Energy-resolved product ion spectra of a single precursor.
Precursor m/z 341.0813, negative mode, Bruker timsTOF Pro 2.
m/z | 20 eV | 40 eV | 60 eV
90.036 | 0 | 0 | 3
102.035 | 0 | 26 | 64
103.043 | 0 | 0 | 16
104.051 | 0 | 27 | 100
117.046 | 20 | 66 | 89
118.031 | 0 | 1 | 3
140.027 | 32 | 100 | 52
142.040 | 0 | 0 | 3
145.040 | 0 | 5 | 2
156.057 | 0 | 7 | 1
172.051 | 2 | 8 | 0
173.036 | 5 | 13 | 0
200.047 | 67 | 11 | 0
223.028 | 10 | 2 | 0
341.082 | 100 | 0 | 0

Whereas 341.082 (C17H14ClN4O2-) is the most intense fragment under gentle conditions, 104.051 (C7H6N-) prevails under harsh ones.
1. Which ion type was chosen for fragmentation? [M-H]-
2. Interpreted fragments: 200.047 C10H6N3O2-, 173.036 C9H5N2O2-, 140.027 C7H7ClN-, 117.046 C7H5N2-, 104.051 C7H6N-, 103.043 C7H5N-, 102.035 C7H4N-
3. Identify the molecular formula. C17H15ClN4O2
4. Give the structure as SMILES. Cc1ccc(NC(=O)CNC(=O)c2cnn3ccccc23)c(Cl)c1
